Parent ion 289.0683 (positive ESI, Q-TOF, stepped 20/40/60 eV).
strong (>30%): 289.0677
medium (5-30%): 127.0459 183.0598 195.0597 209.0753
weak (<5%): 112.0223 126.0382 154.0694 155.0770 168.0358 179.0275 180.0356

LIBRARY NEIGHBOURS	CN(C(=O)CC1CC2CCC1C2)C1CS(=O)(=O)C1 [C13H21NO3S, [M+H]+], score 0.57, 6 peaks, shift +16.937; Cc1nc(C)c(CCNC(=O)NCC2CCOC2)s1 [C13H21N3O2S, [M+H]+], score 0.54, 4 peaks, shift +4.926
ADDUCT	[M+H]+
FORMULA	C11H16N2O3S2
RDBE	5
SMILES	CC(C)c1ncc(C(=O)N2CC(S(C)(=O)=O)C2)s1
NAME	5-(3-methanesulfonylazetidine-1-carbonyl)-2-(propan-2-yl)-1,3-thiazole
